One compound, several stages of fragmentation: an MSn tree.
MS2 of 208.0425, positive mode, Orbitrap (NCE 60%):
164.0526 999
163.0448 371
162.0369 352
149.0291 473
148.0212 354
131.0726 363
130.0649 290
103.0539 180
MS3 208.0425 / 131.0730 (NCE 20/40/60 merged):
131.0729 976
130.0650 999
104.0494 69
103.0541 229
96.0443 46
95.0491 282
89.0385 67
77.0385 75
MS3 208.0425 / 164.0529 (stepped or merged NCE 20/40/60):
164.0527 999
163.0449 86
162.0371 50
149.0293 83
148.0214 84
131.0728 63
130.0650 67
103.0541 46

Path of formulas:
C10H10NO2S+, minus CO2 gives C9H10NS+
Adduct	[M+H]+
Formula	C10H9NO2S
Smiles	Cc1ccc2c(C)c(C(=O)O)sc2n1
